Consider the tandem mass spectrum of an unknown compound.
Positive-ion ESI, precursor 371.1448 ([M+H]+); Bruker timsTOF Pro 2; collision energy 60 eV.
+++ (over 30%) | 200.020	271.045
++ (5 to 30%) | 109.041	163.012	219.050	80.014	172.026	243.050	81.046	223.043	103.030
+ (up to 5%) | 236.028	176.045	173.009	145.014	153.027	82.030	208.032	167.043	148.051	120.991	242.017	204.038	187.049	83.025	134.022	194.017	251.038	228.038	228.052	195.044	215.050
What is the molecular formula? C15H17F3N6O2. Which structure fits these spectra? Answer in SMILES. COc1ccc(-n2ncc(C(=O)N3CCCC(N)C3)c2C(F)(F)F)nn1.
